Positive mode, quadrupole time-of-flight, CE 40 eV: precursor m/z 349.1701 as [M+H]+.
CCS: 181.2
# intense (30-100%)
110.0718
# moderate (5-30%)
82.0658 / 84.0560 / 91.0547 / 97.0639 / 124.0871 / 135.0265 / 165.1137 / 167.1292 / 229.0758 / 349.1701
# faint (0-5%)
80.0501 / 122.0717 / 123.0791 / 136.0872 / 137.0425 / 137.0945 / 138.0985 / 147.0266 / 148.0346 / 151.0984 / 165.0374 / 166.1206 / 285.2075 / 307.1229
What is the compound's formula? C17H24N4O2S. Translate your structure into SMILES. CC(C)c1ccccc1S(=O)(=O)N1CCC(c2nncn2C)CC1. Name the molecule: 4-(4-methyl-4H-1,2,4-triazol-3-yl)-1-[2-(propan-2-yl)benzenesulfonyl]piperidine.
